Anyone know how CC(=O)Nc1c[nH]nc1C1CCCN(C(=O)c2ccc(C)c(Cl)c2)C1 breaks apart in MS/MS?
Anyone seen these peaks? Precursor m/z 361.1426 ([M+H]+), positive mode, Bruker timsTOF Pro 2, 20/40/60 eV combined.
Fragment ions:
89.039:9 99.000:4 125.016:57 148.086:2 153.011:100 162.102:3 174.103:5 191.130:23 301.122:8 319.132:25 343.132:3 361.143:59
Ion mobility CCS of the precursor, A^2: 184.3
